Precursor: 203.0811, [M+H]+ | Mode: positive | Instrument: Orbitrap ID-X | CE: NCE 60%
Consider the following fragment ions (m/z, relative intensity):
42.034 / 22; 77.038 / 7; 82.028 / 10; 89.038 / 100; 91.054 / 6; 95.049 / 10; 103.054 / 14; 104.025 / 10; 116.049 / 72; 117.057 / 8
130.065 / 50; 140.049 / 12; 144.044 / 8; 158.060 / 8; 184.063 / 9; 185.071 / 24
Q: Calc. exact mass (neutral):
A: 202.0742
Q: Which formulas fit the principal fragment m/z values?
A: 185.071 C11H9N2O+, 184.063 C11H8N2O+, 140.049 C10H6N+, 104.025 C7H4O+, 95.049 C6H7O+, 89.038 C7H5+, 77.038 C6H5+
Q: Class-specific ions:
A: 77.038 = phenyl
Q: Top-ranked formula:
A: C11H10N2O2
Q: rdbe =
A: 8
Q: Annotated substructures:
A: carboxylic acid, benzene ring, pyrazole
Q: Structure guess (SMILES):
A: Cc1ccn(-c2ccccc2C(=O)O)n1
